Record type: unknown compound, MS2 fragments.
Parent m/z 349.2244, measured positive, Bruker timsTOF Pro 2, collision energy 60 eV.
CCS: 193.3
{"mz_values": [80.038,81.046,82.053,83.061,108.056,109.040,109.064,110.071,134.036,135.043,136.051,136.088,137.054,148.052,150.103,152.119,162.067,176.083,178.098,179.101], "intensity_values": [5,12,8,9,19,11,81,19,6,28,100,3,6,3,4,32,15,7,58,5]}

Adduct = [M+H]+
Neutral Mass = 348.2161
Fragments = 178.098 C9H12N3O+, 152.119 C8H14N3+, 136.051 C6H6N3O+, 135.043 C8H7O2+, 109.064 C7H9O+
Formula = C18H28N4O3
Rdbe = 7
Smiles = CC(C)Cc1ncc(NC(=O)NC(C)C2CC(C(=O)O)C2(C)C)cn1
